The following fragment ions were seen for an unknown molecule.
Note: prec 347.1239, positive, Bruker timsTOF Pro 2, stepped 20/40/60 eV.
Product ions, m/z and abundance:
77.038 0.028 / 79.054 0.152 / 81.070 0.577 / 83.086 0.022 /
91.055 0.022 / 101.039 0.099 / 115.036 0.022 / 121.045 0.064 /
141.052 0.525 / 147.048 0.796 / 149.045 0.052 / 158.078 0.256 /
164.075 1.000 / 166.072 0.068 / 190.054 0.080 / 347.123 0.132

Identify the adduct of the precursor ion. [M+H]+
Elemental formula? C15H20F2N2O3S
Enter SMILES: O=C(NCCc1ccc(F)c(F)c1)NCC1CCS(=O)(=O)CC1
